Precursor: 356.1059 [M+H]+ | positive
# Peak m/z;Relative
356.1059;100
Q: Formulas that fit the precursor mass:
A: C18H17N3O3S (-1.2 ppm), C16H11F2N7O (-1.9 ppm), C18H15ClFN5 (-3.9 ppm), C11H19F5NO4P (+4.0 ppm), C9H17F4N3O7 (-4.6 ppm); 48 CHNOPSFCl formulas within 5 ppm
Q: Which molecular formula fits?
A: C18H17N3O3S
Q: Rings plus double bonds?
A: 12
Q: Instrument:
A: Orbitrap ID-X
Q: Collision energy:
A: NCE 20
